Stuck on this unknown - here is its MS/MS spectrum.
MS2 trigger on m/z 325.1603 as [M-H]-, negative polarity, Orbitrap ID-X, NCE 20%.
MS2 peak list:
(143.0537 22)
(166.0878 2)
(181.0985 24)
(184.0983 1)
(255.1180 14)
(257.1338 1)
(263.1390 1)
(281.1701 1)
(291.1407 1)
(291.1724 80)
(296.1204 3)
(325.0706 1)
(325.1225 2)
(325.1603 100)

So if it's [M-H]-, the molecule itself is 325.1603 + 1.0073 = 326.1676 Da.
Neutral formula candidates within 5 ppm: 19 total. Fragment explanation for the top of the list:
C13H27FN2O4S +0.1 ppm, 70%
C9H26N8OS2 +1.5 ppm, 82%
C14H31O4PS -1.5 ppm, 68%
C16H26N2O3S +3.6 ppm, 99%
C14H28F2N2S2 +4.2 ppm, 56%
Second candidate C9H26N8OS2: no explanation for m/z 281.1701. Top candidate C16H26N2O3S: C15H25N2OS-.
Best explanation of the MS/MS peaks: C16H26N2O3S (+3.6 ppm, RDBE 5).
Peak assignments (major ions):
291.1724 C16H23N2O3-, loss of hydrogen sulfide (H2S)
255.1180 C12H19N2O2S-, loss of C4H6O
181.0985 C9H13N2O2-, loss of C7H12OS
143.0537 C7H11OS-, loss of C9H14N2O2
Proposed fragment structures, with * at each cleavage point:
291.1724 *C(CC)C(=O)N(CC(=O)NC1CCCCC1)C(=O)C(*)CC
Assigned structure CCC1SC(CC)C(=O)N(CC(=O)NC2CCCCC2)C1=O; molecular formula C16H26N2O3S.
